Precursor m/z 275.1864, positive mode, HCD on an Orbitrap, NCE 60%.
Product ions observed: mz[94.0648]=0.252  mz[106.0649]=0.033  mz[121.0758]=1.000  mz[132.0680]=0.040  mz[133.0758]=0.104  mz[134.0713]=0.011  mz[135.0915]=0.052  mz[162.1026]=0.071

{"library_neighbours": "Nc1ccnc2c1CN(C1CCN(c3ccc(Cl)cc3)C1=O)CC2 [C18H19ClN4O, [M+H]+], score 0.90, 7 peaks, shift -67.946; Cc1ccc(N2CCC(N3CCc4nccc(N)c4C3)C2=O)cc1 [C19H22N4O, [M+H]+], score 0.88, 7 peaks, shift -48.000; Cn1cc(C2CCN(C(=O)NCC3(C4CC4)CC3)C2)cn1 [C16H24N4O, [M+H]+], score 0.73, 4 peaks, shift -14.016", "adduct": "[M+H]+", "formula": "C15H22N4O", "fragments": "133.0758 C8H9N2+, 121.0758 C7H9N2+, 94.0648 C6H8N+", "groups": "amide, tertiary amine, pyridine", "smiles": "Nc1ccnc2c1CN(CC(=O)NCC1CCC1)CC2"}
